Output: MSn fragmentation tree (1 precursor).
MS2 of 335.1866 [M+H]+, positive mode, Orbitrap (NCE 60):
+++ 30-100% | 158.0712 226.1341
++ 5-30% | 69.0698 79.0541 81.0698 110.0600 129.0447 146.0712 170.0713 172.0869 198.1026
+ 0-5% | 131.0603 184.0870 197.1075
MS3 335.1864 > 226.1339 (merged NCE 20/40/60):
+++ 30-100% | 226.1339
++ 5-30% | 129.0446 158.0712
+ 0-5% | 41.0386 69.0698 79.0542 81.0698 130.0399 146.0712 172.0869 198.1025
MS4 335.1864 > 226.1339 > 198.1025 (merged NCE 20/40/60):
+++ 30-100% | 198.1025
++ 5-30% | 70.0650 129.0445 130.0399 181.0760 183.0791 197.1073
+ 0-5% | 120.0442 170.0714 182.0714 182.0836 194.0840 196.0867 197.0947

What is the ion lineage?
C20H23N4O+ -(C6H7NO)-> C14H16N3+ -(C2H4)-> C12H12N3+
Best-fit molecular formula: C20H22N4O
SMILES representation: Cc1cccnc1OCC1CCN(c2ncnc3ccccc23)CC1
